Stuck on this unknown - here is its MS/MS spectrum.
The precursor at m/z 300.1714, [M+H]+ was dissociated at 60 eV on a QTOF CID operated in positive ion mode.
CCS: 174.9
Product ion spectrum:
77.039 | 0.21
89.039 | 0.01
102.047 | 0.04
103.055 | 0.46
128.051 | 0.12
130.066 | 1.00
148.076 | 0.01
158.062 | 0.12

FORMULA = C17H21N3O2
GROUPS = amide, secondary amine, benzene ring, indole
SMILES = Cn1ccc2c(C(=O)N3CC(NC4CCOC4)C3)cccc21
